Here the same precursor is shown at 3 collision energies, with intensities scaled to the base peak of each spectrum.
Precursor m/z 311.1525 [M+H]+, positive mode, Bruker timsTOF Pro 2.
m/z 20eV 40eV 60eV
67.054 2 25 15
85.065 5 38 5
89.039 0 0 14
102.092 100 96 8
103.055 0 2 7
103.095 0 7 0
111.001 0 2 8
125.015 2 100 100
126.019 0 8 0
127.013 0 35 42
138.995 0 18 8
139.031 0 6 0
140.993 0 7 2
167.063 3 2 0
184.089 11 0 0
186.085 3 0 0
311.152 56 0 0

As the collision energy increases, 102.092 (C5H12NO+) gives way to 125.015 (C7H6Cl+) as the dominant ion.
Fragments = 184.089 C10H15ClN+, 125.015 C7H6Cl+, 102.092 C5H12NO+, 85.065 C5H9O+, 67.054 C5H7+
Formula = C16H23ClN2O2
Smiles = CC(C)(CNC(=O)NCC1CCOC1)c1ccccc1Cl
